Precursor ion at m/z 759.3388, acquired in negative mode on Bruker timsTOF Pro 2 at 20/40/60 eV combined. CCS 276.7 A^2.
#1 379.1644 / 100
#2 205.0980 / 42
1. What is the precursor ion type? [2M-H]-
2. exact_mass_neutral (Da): 380.1736
3. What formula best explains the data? C22H24N2O4
4. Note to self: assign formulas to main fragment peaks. 379.1644 C22H23N2O4-; 205.0980 C11H13N2O2-
5. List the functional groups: amide; phenol; benzene ring; piperazine
6. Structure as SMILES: O=C(CC1CCOc2ccccc21)N1CCN(C(=O)c2ccccc2O)CC1
